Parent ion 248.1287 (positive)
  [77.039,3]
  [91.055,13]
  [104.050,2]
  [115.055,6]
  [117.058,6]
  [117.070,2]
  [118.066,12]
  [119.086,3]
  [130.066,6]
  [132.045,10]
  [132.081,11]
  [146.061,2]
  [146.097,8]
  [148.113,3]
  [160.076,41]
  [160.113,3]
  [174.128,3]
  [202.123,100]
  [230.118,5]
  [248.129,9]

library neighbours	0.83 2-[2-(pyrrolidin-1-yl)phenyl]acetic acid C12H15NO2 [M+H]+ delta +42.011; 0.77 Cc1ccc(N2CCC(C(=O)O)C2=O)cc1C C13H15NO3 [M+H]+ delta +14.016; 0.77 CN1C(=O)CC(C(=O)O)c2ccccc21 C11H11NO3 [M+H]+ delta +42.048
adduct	[M+H]+
candidate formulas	C14H17NO3 (+2.3 ppm), C12H19F2NS (+3.2 ppm), C9H18ClN5O (+5.8 ppm), C7H14FN7O2 (+8.6 ppm); 9 CHNOPSFCl formulas within 10 ppm
formula	C14H17NO3
fragments	202.123 C13H16NO+; 160.076 C10H10NO+; 91.055 C7H7+
rdbe	7
name	2-oxo-1-[4-(propan-2-yl)phenyl]pyrrolidine-3-carboxylic acid
smiles	CC(C)c1ccc(N2CCC(C(=O)O)C2=O)cc1
instrument	Bruker timsTOF Pro 2
collision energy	20/40/60 eV combined
ccs	160.4
